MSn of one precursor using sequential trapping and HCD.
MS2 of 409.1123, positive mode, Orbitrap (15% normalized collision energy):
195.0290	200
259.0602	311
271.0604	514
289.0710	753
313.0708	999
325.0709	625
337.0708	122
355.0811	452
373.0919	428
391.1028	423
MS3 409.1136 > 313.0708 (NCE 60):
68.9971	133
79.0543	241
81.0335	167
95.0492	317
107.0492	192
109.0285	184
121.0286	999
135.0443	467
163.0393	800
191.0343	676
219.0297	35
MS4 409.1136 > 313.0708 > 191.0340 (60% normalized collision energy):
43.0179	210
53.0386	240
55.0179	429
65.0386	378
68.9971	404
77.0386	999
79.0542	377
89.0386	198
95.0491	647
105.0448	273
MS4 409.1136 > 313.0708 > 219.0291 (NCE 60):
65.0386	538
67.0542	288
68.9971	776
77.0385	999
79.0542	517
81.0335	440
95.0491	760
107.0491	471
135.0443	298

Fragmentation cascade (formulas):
C19H21O10+ -(C2H8O4)-> C17H13O6+ -(C7H6O2)-> C10H7O4+
C19H21O10+ -(C2H8O4)-> C17H13O6+ -(C6H6O)-> C11H7O5+
How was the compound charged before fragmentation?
[M+H]+
Formula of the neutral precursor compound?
C19H20O10
Chemical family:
Organic oxygen compounds > Organooxygen compounds > Carbohydrates and carbohydrate conjugates
Molecule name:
Iriflophenone 3-C-glucoside
Identify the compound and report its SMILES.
c1cc(C(=O)c2c(O)cc(O)c(C3OC(CO)C(O)C(O)C3O)c2O)ccc1O
